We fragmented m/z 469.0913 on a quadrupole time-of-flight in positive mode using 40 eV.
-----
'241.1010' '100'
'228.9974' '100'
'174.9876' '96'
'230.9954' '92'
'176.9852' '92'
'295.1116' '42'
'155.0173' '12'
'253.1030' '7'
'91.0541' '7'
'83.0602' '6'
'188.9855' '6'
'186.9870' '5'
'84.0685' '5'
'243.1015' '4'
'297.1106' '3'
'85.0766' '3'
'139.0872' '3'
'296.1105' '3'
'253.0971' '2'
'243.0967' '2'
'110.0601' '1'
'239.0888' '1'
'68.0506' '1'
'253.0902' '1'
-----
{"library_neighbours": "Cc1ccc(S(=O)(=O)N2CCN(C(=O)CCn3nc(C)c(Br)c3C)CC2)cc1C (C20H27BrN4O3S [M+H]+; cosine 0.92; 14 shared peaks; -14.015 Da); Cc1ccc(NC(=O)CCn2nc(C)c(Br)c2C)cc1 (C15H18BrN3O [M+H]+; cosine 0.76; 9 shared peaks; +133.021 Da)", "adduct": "[M+H]+", "formula": "C19H25BrN4O3S", "groups": "amide, sulfonamide, benzene ring, piperazine, pyrazole, aryl bromide", "smiles": "Cc1ccc(S(=O)(=O)N2CCN(C(=O)CCn3nc(C)c(Br)c3C)CC2)cc1", "name": "3-(4-bromo-3,5-dimethyl-1H-pyrazol-1-yl)-1-[4-(4-methylbenzenesulfonyl)piperazin-1-yl]propan-1-one"}
